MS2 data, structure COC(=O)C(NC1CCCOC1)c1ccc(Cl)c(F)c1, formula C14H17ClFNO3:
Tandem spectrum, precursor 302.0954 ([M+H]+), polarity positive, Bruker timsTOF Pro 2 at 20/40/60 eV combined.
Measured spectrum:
302.0957 : 51
242.0747 : 36
201.0121 : 34
173.0173 : 100
156.9857 : 20
143.0069 : 18
109.0457 : 41
85.0651 : 21
67.0547 : 8
